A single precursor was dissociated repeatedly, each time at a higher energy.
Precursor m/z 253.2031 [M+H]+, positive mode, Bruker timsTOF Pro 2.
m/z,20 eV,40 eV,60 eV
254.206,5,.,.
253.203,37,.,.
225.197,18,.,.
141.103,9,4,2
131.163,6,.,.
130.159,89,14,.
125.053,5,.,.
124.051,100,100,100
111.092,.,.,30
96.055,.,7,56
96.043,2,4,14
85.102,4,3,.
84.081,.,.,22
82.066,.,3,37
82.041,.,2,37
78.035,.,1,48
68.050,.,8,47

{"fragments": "130.159 C8H20N+; 124.051 C5H6N3O+; 96.055 C4H6N3+; 96.043 C5H6NO+; 84.081 C5H10N+; 82.066 C5H8N+; 82.041 C3H4N3+; 78.035 C5H4N+", "formula": "C13H24N4O", "smiles": "CCC(CC)CN(CC)C(=O)CCc1c[nH]nn1"}
